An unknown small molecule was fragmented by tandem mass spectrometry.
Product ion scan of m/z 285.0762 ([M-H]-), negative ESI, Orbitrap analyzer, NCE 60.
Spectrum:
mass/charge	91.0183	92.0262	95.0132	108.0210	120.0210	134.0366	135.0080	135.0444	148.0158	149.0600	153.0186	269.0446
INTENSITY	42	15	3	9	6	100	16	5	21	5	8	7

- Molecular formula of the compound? C16H14O5
- Class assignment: Linear 1,3-diarylpropanoids
- Proposed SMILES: c1cc(C(=O)C=Cc2ccc(O)c(OC)c2)c(O)cc1O
- Name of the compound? Homobutein
